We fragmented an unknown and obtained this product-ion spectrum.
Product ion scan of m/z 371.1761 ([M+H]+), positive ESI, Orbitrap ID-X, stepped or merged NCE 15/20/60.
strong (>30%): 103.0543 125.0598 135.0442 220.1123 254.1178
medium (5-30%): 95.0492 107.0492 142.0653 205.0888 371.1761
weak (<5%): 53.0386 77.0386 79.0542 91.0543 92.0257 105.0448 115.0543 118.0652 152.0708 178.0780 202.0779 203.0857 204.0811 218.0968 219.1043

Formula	C24H22N2O2
Class	Organoheterocyclic compounds > Indoles and derivatives
Smiles	c1cccc(C(CNC(=O)c2cccc(OC)c2)c2c[nH]c3ccccc23)c1
Name	N-[2-(1H-indol-3-yl)-2-phenylethyl]-3-methoxybenzamide
